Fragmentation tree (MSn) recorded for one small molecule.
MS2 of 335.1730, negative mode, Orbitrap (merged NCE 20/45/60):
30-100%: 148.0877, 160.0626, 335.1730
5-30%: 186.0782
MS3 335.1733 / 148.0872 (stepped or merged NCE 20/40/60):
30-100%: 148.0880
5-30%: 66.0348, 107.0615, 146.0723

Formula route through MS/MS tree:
C17H19N8-, minus C9H9N5 gives C8H10N3-
PRECURSOR_TYPE: [M-H]-
Give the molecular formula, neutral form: C17H20N8
Common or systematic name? 6-(4-{2-methyl-5H,6H,7H-cyclopenta[d]pyrimidin-4-yl}piperazin-1-yl)-9H-purine
Structure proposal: Cc1nc2c(c(N3CCN(c4ncnc5nc[nH]c45)CC3)n1)CCC2
